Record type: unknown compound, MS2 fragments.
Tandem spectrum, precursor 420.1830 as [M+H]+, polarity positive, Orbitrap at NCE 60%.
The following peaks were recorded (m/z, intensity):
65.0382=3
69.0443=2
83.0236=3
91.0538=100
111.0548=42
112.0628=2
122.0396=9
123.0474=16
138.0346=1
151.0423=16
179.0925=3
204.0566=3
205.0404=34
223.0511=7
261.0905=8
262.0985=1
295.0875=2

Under [M+H]+, neutral M equals 420.1830 - 1.0073 = 419.1757 Da.
Candidates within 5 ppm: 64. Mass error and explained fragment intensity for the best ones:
C23H22FN5O2 -0.1 ppm, 100%
C16H30N5O4PS +0.3 ppm, 100%
C14H24F2N9O2P -0.3 ppm, 100%
Tie-break: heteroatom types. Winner C23H22FN5O2 (-0.1 ppm, RDBE 15); runner-up C16H30N5O4PS needs more element kinds.
Annotated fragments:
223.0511 C13H7N2O2+, loss of C10H16FN3
205.0404 C10H6FN2O2+, loss of C13H17N3
204.0566 C10H7FN3O+, loss of C13H16N2O
91.0538 C7H7+, loss of C16H16FN5O2; benzyl/tropylium
Candidate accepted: O=C(NCCCn1ccnc1)c1nn(-c2ccc(F)cc2)cc1OCc1ccccc1, C23H22FN5O2.
